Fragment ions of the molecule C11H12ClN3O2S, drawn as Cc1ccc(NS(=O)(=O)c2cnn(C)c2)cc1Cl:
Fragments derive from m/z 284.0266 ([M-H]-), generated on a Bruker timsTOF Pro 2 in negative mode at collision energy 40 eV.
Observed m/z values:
139.0192 : 1.00; 81.0459 : 0.32; 142.0532 : 0.24; 219.0229 : 0.22; 140.0274 : 0.13; 284.0249 : 0.09; 169.0642 : 0.07; 240.9823 : 0.06
Ion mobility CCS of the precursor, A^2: 162.8
